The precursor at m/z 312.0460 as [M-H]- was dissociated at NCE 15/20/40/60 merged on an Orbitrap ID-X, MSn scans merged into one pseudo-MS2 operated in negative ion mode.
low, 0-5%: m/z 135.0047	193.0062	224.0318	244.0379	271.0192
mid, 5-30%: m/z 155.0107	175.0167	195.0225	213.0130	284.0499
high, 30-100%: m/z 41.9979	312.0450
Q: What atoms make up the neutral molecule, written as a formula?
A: C12H9F6NO2
Q: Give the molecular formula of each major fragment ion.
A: 284.0499 C11H8F6NO-; 213.0130 C8H3F6-; 41.9979 CNO-
Q: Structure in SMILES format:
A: CC1NC(=O)OC1c1cc(C(F)(F)F)cc(C(F)(F)F)c1
